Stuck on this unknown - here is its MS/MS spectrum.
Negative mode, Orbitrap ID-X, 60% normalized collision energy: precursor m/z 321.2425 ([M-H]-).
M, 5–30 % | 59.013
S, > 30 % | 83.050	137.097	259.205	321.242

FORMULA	C20H34O3
SMILES	C=C1CCC2C(C)(C)CC(O)CC2(C)C1CCC(C)CC(=O)O
